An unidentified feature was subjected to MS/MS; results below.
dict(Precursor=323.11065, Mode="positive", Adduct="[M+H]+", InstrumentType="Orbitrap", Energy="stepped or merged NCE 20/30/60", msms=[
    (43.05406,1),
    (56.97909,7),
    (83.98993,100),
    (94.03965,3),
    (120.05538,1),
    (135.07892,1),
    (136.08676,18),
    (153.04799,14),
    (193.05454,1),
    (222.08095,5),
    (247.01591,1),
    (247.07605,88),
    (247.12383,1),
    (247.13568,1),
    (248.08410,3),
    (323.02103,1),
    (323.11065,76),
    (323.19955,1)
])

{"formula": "C13H18N6S2", "groups": "thioether, pyrazole", "smiles": "S(CCC)Cc1nnc2sc(-c3cc(C(C)C)[nH]n3)nn12"}
